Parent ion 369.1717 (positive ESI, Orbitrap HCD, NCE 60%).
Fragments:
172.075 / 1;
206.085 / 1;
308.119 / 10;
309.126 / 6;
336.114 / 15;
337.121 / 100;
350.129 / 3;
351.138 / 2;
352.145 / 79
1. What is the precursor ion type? [M+H]+
2. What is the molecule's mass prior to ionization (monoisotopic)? 368.1637
3. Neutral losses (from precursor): H3N (ammonia) to 352.145
4. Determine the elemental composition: C23H20N4O
5. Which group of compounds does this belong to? Quinolines and derivatives / Quinoline carboxamides
6. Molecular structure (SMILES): c1cc(-c2ccc3c(Nc4ccc(C)c(C)c4)c(C(N)=O)cnc3c2)ccn1
7. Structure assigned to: cFMS Receptor Inhibitor II
